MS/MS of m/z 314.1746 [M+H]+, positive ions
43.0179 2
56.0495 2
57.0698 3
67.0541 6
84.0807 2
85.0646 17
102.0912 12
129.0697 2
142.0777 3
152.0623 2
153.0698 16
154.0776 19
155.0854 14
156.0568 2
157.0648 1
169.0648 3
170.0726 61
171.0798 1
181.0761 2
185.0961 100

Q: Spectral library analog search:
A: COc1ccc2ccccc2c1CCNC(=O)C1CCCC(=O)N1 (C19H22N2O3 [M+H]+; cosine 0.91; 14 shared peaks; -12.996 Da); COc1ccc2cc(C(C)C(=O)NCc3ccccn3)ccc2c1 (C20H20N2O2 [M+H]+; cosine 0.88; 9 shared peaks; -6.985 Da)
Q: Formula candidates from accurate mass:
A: C19H23NO3 (-1.5 ppm), C10H25FN5O3P (-1.9 ppm), C14H26F3NOS (-4.5 ppm), C12H28FN3OS2 (+4.9 ppm); 15 CHNOPSFCl formulas within 5 ppm
Q: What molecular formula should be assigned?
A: C19H23NO3
Q: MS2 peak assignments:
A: 185.0961 C13H13O+, 170.0726 C12H10O+, 154.0776 C12H10+, 153.0698 C12H9+, 85.0646 C5H9O+
Q: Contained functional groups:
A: amide; methoxy; benzene ring
Q: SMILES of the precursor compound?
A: C1COC(CNC(=O)C(C)c2ccc3cc(OC)ccc3c2)C1
Q: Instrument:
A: Orbitrap ID-X
Q: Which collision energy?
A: NCE 60
